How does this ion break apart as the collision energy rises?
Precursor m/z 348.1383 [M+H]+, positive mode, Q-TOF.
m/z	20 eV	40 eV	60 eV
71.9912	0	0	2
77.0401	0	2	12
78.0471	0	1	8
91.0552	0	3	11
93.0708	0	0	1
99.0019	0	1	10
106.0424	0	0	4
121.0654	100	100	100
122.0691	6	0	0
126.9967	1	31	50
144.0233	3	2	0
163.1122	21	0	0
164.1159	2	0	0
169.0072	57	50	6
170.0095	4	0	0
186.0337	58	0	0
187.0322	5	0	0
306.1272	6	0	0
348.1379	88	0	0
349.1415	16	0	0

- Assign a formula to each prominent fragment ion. 169.0072 C6H5N2O2S+; 163.1122 C11H15O+; 126.9967 C4H3N2OS+; 121.0654 C8H9O+; 99.0019 C3H3N2S+; 91.0552 C7H7+; 77.0401 C6H5+
- Which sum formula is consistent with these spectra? C17H21N3O3S
- Propose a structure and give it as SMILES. COc1ccc(CCC(C)NC(=O)c2csc(NC(C)=O)n2)cc1
